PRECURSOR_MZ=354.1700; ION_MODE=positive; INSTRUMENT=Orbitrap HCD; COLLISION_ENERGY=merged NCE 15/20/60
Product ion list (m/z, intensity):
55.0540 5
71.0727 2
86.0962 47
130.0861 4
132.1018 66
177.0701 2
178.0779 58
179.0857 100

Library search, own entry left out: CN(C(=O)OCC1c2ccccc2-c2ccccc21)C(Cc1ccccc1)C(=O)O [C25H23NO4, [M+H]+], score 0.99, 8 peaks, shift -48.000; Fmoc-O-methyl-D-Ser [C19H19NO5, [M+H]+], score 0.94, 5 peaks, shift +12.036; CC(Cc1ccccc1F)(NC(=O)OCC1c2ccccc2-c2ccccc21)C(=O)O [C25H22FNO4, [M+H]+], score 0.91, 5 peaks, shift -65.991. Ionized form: [M+H]+. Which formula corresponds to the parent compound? C21H23NO4. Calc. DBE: 11. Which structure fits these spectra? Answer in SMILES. CC(C)C(C(=O)O)N(C)C(=O)OCC1c2ccccc2-c2ccccc21. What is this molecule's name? Fmoc-N-Me-Val-OH.
